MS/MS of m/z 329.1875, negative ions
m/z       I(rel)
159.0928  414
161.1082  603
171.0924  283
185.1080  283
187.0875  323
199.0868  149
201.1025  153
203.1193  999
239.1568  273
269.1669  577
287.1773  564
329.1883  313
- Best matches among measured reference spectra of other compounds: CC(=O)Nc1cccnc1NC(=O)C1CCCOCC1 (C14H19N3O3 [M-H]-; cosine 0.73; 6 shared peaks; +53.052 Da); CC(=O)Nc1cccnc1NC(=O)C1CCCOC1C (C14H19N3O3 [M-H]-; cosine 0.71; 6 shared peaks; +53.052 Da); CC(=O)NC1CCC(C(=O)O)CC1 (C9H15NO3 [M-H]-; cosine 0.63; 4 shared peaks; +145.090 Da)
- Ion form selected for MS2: [M-H]-
- Anyone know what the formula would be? C19H26N2O3
- Best-matching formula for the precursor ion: C19H25N2O3-
- Which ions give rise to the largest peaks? 287.1773 C17H23N2O2-, 269.1669 C17H21N2O-, 203.1193 C12H15N2O-, 187.0875 C11H11N2O-, 185.1080 C12H13N2-, 171.0924 C11H11N2-, 161.1082 C10H13N2-, 159.0928 C10H11N2-
- Which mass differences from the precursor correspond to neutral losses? C2H2O (ketene) to 287.1773
- Which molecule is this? N-{8-methyl-1-[(2S,4S)-4-methyloxane-2-carbonyl]-1,2,3,4-tetrahydroquinolin-5-yl}acetamide
- Structural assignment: CC(=O)Nc1ccc(C)c2c1CCCN2C(=O)C1CC(C)CCO1
- Instrument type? Bruker timsTOF Pro 2
- CE: 40 eV
- CCS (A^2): 182.2
